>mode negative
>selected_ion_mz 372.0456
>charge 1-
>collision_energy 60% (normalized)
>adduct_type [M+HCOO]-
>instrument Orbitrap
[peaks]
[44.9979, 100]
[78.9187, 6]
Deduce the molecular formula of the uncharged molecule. C14H18BrNO3. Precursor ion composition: C15H19BrNO5-. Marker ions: 78.9187 = bromide. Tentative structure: COc1cc(C(=O)NC2CCCC2)cc(OC)c1Br.
